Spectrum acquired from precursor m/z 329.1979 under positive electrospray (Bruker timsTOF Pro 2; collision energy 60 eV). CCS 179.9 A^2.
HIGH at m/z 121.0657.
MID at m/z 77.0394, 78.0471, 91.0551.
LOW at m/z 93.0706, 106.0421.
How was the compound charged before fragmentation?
[M+H]+
Formula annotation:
C18H24N4O2
In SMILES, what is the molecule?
COc1ccc(CN2CCCN(c3nnc(C4CC4)o3)CC2)cc1
